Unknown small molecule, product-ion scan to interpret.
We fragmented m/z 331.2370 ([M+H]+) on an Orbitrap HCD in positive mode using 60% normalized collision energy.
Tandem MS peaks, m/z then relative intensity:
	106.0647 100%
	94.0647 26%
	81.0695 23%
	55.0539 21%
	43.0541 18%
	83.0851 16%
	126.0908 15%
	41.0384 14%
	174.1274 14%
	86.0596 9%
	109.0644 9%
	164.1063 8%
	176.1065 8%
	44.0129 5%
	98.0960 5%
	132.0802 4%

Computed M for [M+H]+: 331.2370 - 1.0073 = 330.2297
Of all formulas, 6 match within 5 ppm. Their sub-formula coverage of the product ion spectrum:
C15H31ClN6 -0.5 ppm, 47%
C15H30F4N2O +0.9 ppm, 6%
C13H27FN8O +1.6 ppm, 91%
C20H30N2O2 -3.0 ppm, 100%
C18H29F3N2 +4.4 ppm, 75%
Record: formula C20H30N2O2; mass accuracy -3.0 ppm; RDBE 7; chosen by fragment support.
Fragment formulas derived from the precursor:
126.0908 C7H12NO+, loss of C13H19NO
106.0647 C7H8N+, loss of C13H23NO2
94.0647 C6H8N+, loss of C14H23NO2
83.0851 C6H11+, loss of C14H20N2O2
81.0695 C6H9+, loss of C14H22N2O2
55.0539 C4H7+, loss of C16H24N2O2
43.0541 C3H7+, loss of C17H24N2O2
Q: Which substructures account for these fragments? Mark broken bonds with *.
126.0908 *NC(=O)C1(*)CCCCC1
94.0647 *Nc1ccc(*)cc1
83.0851 *C1(*)CCCCC1
81.0695 *C1(*)CCCCC1
Conclusion: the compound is CC(C)NC(=O)C1(c2ccc(NC(=O)C(C)C)cc2)CCCCC1, formula C20H30N2O2.
